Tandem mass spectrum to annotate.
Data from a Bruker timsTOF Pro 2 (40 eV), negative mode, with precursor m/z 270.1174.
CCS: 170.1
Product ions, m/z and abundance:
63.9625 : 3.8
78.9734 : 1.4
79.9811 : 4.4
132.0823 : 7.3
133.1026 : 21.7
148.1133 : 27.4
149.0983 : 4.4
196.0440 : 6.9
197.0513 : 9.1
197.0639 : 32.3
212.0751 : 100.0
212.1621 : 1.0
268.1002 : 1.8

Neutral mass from [M-H]-: 270.1174 + 1.0073 = 271.1247 Da.
With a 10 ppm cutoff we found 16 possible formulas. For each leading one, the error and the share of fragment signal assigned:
C11H15F2N5O +0.8 ppm, 95%
C13H21NO3S +1.7 ppm, 100%
C14H14FN5 +5.0 ppm, 93%
C7H22N5O2PS +5.5 ppm, 99%
Fragment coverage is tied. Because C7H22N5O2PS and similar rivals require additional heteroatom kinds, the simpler C13H21NO3S is chosen (+1.7 ppm; RDBE 4).
Given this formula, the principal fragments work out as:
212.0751 C10H14NO2S-, loss of C3H6O
197.0639 C10H13O2S-, loss of C3H7NO
197.0513 C9H11NO2S-, loss of C4H9O
196.0440 C9H10NO2S-, loss of C4H10O
133.1026 C10H13-, loss of C3H7NO3S
79.9811 H2NO2S-, loss of C13H18O
63.9625 O2S-, loss of C13H20NO
Suggested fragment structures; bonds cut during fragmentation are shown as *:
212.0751 *NS(=O)(=O)c1ccc(C(C)(C)C)cc1
197.0639 *S(=O)(=O)c1ccc(C(C)(C)C)cc1
133.1026 *c1ccc(C(C)(C)C)cc1
79.9811 *NS(*)(=O)=O
The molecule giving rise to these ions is CC(O)CNS(=O)(=O)c1ccc(C(C)(C)C)cc1 (C13H21NO3S).
